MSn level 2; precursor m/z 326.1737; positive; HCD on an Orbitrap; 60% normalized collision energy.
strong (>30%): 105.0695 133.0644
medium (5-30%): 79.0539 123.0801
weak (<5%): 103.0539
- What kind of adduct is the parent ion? [M+H]+
- Chemical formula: C20H23NO3
- Propose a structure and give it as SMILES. COc1cc2c(cc1OC)CN(C(=O)c1cccc(C)c1C)CC2
